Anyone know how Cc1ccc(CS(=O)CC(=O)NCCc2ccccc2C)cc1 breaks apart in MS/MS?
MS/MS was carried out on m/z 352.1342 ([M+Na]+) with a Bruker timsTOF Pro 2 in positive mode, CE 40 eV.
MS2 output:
ProductMz: 94.027; 156.079; 170.058; 184.073; 199.097; 230.061; 247.064; 249.063
Relative intensity: 2; 44; 10; 8; 100; 3; 93; 2
ion: C3H5NNaO+; C9H11NNa+; C9H9NNaO+; C10H11NNaO+; C11H14NNaO+; -; C11H14NNaO2S+; -
